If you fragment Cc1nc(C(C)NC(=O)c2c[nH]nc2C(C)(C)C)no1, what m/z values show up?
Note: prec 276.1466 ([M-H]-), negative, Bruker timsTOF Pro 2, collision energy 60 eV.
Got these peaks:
strong (>30%): 123.0919 83.0261
medium (5-30%): 132.0561 107.0619
weak (<5%): 135.0561 108.0699
CCS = 174.4
